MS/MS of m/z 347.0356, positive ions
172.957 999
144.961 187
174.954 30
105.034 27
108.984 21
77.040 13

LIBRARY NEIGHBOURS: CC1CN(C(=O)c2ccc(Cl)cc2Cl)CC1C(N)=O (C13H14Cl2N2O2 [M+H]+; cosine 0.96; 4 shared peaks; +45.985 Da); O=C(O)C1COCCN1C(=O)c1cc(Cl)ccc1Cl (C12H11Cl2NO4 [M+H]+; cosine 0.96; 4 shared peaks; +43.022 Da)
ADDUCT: [M+H]+
FORMULA: C17H12Cl2N2O2
DIAGNOSTIC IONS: 105.034 = benzoyl
SMILES: Cc1noc(-c2ccccc2)c1NC(=O)c1ccc(Cl)cc1Cl
INSTRUMENT: Bruker timsTOF Pro 2
COLLISION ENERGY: 40 eV
CCS: 179.6
